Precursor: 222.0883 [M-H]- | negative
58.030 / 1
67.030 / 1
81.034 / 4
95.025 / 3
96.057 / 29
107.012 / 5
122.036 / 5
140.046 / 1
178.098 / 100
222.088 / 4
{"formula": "C10H13N3O3", "smiles": "Cn1cc(N2CC(C(=O)O)CCC2=O)cn1", "instrument": "Orbitrap ID-X", "collision_energy": "30% (normalized)"}
